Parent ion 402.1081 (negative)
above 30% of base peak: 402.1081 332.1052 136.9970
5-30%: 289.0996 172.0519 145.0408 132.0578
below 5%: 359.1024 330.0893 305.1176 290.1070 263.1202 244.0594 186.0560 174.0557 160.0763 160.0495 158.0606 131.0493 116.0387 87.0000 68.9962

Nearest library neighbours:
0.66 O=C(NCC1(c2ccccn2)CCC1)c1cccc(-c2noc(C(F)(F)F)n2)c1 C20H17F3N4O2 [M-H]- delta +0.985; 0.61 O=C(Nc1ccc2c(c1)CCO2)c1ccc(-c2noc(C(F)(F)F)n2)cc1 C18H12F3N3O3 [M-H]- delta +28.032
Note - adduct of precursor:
[M-H]-
Formulas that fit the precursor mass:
C13H22ClF3N5O2P (+0.5 ppm), C20H16F3N3O3 (+2.5 ppm), C20H19ClF5N (+6.8 ppm); 164 CHNOPSFCl formulas within 10 ppm
Provide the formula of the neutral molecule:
C20H16F3N3O3
Formula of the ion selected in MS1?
C20H15F3N3O3-
Deduced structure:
O=C(c1cccc(-c2noc(C(F)(F)F)n2)c1)N1CCCC1c1ccc(O)cc1
Instrument:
Bruker timsTOF Pro 2
Which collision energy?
stepped 20/40/60 eV
CCS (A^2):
183.0
